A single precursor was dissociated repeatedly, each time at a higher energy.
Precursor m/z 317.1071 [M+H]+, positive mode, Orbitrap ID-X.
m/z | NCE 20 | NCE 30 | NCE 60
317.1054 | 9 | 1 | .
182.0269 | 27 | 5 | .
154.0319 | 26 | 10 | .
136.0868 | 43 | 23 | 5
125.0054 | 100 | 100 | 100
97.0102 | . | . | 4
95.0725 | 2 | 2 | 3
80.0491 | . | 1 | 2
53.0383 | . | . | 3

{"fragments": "154.0319 C7H8NOS+, 136.0868 C7H10N3+, 125.0054 C6H5OS+", "formula": "C15H16N4O2S", "smiles": "CCn1cccc1-c1noc(CNC(=O)c2sccc2C)n1"}
